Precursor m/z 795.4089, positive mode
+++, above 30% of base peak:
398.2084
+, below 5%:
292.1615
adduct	[2M+H]+
formula	C22H27N3O4
instrument	Bruker timsTOF Pro 2
collision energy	20 eV
ccs	274.5
